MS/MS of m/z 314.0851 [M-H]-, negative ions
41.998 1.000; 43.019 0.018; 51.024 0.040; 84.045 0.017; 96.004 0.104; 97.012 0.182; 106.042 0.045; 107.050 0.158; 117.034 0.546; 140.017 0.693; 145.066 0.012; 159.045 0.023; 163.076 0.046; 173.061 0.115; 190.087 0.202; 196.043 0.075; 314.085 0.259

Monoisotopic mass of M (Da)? 315.0929
Possible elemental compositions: C11H18N5O2PS (+1.6 ppm), C17H17NO3S (-1.7 ppm), C8H19FN5O3PS (-2.1 ppm); 24 CHNOPSFCl formulas within 5 ppm
Candidate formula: C17H17NO3S
What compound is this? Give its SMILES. c1cccc2oc(C(O)CCNC(=O)Cc3cccs3)cc12
Which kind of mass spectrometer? Orbitrap ID-X, MSn scans merged into one pseudo-MS2
Collision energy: stepped or merged NCE 15/20/40/60
